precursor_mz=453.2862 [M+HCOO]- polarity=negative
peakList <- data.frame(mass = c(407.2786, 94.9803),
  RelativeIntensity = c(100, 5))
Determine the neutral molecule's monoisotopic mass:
408.2876
Molecular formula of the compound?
C24H40O5
Formula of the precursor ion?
C25H41O7-
Annotate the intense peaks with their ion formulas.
407.2786 C24H39O5-
Neutral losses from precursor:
CH2O2 (formic acid from the adduct) to 407.2786
Can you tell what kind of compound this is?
Bile acids, alcohols and derivatives
Natural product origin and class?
Terpenoids > Steroids > Cholane steroids
Identify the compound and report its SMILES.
CC(CCC(=O)O)C1CCC2C3C(O)CC4CC(O)CCC4(C)C3CC(O)C12C
Instrument:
Orbitrap ID-X
Collision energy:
NCE 20%
